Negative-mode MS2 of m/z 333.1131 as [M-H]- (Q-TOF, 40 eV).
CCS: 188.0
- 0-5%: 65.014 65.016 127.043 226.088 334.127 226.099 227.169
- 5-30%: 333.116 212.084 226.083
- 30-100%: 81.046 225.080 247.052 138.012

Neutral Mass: 334.1197
Precursor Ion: C16H18ClN4O2-
Fragments: 225.080 C11H14ClN2O-; 212.084 C11H15ClNO-; 138.012 C7H5ClN-; 81.046 C4H5N2-
Formula: C16H19ClN4O2
Rdbe: 9
Groups: amide; tertiary amine; benzene ring; morpholine; pyrazole; aryl chloride
Smiles: Cn1cc(C(=O)Nc2ccc(CN3CCOCC3)c(Cl)c2)cn1
